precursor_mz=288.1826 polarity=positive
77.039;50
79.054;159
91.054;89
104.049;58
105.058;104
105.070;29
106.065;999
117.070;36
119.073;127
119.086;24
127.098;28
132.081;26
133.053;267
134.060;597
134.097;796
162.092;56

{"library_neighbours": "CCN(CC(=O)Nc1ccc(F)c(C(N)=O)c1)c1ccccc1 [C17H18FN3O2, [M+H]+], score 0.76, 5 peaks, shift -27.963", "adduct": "[M+H]+", "formula": "C15H21N5O", "fragments": "134.097 C9H12N+, 134.060 C8H8NO+, 106.065 C7H8N+", "diagnostic_ions": "91.054 = benzyl/tropylium; 77.039 = phenyl", "groups": "amide; benzene ring", "smiles": "CCc1ccc(NC(=O)Cn2nnnc2C(C)(C)C)cc1", "instrument": "Bruker timsTOF Pro 2", "collision_energy": "40 eV", "ccs": "178.0"}
